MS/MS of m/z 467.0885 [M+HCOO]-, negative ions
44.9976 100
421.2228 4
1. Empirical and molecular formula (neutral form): C20H17F3N2O3S
2. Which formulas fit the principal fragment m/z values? 44.9976 CHO2-
3. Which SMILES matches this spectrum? OCc1cnc(SCc2cccc(C(F)(F)F)c2)n1Cc1ccc2c(c1)OCO2
4. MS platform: Orbitrap ID-X
5. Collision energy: NCE 20%
